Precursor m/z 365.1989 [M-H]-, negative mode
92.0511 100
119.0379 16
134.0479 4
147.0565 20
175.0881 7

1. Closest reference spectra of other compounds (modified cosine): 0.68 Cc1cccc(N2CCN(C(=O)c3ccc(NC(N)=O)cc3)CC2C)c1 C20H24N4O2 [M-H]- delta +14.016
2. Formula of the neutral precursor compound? C21H26N4O2
3. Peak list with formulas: 175.0881 C10H11N2O-, 147.0565 C8H7N2O-, 134.0479 C7H6N2O-, 92.0511 C6H6N-
4. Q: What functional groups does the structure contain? amide; tertiary amine; urea; benzene ring; pyrrolidine
5. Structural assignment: NC(=O)Nc1ccc(C(=O)NCC2CCN(CCc3ccccc3)C2)cc1
6. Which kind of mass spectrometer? Bruker timsTOF Pro 2
7. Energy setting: 60 eV
8. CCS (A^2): 196.7
